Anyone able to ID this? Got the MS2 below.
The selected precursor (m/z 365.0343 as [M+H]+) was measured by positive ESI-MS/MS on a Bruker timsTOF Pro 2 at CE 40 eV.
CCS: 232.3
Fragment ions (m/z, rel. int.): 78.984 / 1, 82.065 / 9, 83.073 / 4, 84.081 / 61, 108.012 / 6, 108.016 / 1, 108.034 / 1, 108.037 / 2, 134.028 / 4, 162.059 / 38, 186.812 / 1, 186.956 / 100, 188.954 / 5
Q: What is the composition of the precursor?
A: C13H19BrFN2O2S+
Q: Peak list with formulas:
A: 186.956 C7H5BrF+, 162.059 C6H12NO2S+, 134.028 C4H8NO2S+, 108.012 C2H6NO2S+, 84.081 C5H10N+, 83.073 C5H9N+, 82.065 C5H8N+
Q: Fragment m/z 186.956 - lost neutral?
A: C6H14N2O2S
Q: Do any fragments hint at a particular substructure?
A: 84.081 = tetrahydropyridinium (piperidine type)
Q: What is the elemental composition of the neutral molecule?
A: C13H18BrFN2O2S
Q: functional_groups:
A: secondary amine; sulfonamide; benzene ring; piperidine; aryl fluoride; aryl bromide
Q: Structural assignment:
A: CS(=O)(=O)N1CCC(NCc2cc(Br)ccc2F)CC1
